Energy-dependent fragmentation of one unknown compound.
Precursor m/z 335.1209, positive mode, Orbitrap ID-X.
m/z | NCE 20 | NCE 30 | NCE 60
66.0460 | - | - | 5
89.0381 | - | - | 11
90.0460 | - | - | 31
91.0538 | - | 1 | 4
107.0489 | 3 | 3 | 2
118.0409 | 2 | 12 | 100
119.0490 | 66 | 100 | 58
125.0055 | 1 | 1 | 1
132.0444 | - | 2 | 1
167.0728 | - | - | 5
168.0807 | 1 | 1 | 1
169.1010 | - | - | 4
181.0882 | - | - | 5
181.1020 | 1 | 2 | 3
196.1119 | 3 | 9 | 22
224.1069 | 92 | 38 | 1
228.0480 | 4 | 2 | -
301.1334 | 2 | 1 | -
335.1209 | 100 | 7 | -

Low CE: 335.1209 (C20H19N2OS+) most intense. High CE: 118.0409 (C8H6O+) most intense.
- Which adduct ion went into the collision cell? [M+H]+
- Which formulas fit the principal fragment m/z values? 224.1069 C15H14NO+; 196.1119 C14H14N+; 119.0490 C8H7O+; 118.0409 C8H6O+; 90.0460 C7H6+; 89.0381 C7H5+
- Candidate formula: C20H18N2OS
- Canonical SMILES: Cc1ccc(NC(=O)c2ccc(CSc3ccccn3)cc2)cc1
